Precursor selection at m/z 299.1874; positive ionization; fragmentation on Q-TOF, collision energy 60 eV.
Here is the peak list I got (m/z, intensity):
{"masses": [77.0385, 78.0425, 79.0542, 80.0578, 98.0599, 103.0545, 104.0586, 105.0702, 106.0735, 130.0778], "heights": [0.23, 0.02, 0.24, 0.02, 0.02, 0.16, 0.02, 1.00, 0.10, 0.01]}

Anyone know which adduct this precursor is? [M+H]+
Determine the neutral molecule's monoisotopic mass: 298.1794
Proposed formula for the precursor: C17H23N4O+
Exercise: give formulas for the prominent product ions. 105.0702 C8H9+; 103.0545 C8H7+; 79.0542 C6H7+; 77.0385 C6H5+
Propose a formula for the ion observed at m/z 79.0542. C6H7+
The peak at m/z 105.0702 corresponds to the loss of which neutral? C9H14N4O
Diagnostic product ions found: 77.0385 = phenyl
Proposed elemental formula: C17H22N4O
Rings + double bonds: 9
Does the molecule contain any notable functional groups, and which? urea; benzene ring; imidazole
SMILES: Cc1cccc(CN(C(=O)NCCn2ccnc2)C2CC2)c1
